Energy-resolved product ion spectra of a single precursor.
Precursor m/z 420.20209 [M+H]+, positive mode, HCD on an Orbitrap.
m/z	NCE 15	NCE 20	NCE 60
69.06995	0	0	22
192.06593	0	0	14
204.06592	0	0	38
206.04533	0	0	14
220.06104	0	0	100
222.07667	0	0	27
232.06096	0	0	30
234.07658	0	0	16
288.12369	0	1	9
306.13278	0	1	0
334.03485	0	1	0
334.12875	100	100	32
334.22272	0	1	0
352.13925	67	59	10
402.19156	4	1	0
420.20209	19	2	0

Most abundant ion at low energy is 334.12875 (C17H20NO6+); at high energy it is 220.06104 (C11H10NO4+).
Fragments: 352.13925 C17H22NO7+; 334.12875 C17H20NO6+; 234.07658 C12H12NO4+; 232.06096 C12H10NO4+; 222.07667 C11H12NO4+; 220.06104 C11H10NO4+; 206.04533 C10H8NO4+; 204.06592 C11H10NO3+
Formula: C22H29NO7
Smiles: CCC(C)C(C(=O)O)N1Cc2c(OCC=C(C)C)c(C)c(OC)c(C(=O)O)c2C1=O
